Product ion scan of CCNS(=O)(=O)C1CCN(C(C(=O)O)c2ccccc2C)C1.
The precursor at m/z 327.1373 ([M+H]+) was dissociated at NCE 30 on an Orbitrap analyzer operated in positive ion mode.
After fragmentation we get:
dominant, 30-100%: 149.0595, 179.0849. intermediate, 5-30%: 70.0648, 93.0696, 121.0645, 131.0488, 207.0766, 281.1326.
